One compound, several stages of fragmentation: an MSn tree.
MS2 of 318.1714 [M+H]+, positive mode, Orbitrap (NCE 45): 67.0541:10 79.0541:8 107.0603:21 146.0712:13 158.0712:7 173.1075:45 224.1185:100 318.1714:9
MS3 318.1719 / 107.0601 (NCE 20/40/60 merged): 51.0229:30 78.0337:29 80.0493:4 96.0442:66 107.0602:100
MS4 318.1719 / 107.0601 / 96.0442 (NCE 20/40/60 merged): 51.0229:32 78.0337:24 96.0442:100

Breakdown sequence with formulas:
C19H20N5+, minus C13H13N3 gives C6H7N2+
formula: C19H19N5
smiles: c1ccc(N2CC3CCN(c4cnc5ccccc5n4)C3C2)nc1
